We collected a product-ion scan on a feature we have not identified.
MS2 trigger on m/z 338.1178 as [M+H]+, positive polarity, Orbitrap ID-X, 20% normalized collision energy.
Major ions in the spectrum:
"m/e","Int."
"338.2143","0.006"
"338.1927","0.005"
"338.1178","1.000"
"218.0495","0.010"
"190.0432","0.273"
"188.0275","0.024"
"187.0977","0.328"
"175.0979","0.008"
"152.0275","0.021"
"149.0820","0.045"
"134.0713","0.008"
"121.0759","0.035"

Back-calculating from [M+H]+, 338.1178 - 1.0073 yields a neutral mass of 337.1105 Da.
Mass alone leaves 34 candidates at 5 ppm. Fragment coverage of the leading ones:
C8H16F5N7S -0.8 ppm, 85%
C16H15N7S -1.3 ppm, 100%
C13H16FN7OS -4.7 ppm, 100%
Coverage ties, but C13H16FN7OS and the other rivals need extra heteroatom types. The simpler C16H15N7S is right (-1.3 ppm; RDBE 13).
Peak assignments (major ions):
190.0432 C9H8N3S+, loss of C7H8N4
187.0977 C10H11N4+, loss of C6H5N3S
149.0820 C7H9N4+, loss of C9H7N3S
Which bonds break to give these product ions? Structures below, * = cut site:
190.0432 *C1CN(c2ncnc3ccsc23)C1
187.0977 *CC(C*)Nc1cc(C)nc2ccnn12
149.0820 *Nc1cc(C)nc2ccnn12
Answer: C16H15N7S, Cc1cc(NC2CN(c3ncnc4ccsc34)C2)n2nccc2n1
